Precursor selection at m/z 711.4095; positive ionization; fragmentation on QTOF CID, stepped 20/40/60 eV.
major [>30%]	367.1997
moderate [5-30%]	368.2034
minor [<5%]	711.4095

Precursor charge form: [2M+Na]+
Top-ranked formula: C20H28N2O3
Precursor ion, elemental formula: C40H56N4NaO6+
